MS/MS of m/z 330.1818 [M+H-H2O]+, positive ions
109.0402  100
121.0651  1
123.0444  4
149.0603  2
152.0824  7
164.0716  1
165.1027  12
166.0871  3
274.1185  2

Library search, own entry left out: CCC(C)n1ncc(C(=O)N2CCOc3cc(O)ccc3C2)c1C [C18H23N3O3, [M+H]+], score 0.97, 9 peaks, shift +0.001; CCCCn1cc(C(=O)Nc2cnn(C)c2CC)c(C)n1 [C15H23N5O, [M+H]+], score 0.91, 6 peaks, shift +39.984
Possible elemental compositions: C18H25N3O4 (+1.7 ppm), C16H30NO5P (-3.1 ppm), C11H22FN9O3 (+6.1 ppm), C16H24F3N3O2 (+8.7 ppm), C10H26FN5O7 (+10.0 ppm); 35 CHNOPSFCl formulas within 10 ppm
Empirical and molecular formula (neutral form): C18H25N3O4
Deduced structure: c1(C)cc(C)cc(C(=O)NCC(=O)N2CCN(C(=O)OCC)CC2)c1
Give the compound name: ethyl 4-{2-[(3,5-dimethylphenyl)formamido]acetyl}piperazine-1-carboxylate
MS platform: Bruker timsTOF Pro 2
Which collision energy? 40 eV
Collision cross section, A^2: 180.3
